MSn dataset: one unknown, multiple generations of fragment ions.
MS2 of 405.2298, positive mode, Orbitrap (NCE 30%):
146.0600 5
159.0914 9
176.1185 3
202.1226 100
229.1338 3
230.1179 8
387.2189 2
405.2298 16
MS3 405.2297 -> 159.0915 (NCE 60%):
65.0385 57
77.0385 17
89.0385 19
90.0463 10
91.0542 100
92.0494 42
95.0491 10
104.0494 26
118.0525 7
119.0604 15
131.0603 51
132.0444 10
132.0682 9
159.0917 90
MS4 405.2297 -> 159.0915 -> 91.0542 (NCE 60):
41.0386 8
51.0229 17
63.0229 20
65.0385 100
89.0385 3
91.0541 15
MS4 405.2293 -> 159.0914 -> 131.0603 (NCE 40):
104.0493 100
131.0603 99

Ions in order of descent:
C24H29N4O2+ -(C14H18N2O2)-> C10H11N2+ -(C3H4N2)-> C7H7+
C24H29N4O2+ -(C14H18N2O2)-> C10H11N2+ -(C2H4)-> C8H7N2+
{"adduct": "[M+H]+", "formula": "C24H28N4O2", "smiles": "CC(C)CC(C(=O)NCCCc1nc2ccccc2[nH]1)N1Cc2ccccc2C1=O"}
